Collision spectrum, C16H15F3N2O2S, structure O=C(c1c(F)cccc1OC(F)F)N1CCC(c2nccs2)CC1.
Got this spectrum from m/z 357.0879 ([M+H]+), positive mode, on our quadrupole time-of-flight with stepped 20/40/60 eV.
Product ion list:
Peak m/z | Rel. Int. | label
337.0824 | 100 | C16H15F2N2O2S+
139.0196 | 57 | C7H4FO2+
189.0162 | 56 | C8H4F3O2+
199.0704 | 56 | 
357.0885 | 45 | C16H16F3N2O2S+
152.0532 | 42 | C8H10NS+
141.0164 | 34 | 
113.0203 | 18 | C6H3F2+
179.0644 | 14 | 
138.0375 | 13 | C7H8NS+
94.0657 | 11 | 
124.0220 | 9 | C6H6NS+
137.0296 | 9 | C7H7NS+
123.0166 | 8 | 
136.0221 | 5 | C7H6NS+
150.0377 | 3 | C8H8NS+
125.0300 | 3 | 
98.0063 | 3 | C4H4NS+
83.0296 | 2 | C5H4F+
232.0774 | 2 | C13H11FNO2+
CCS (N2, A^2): 168.9
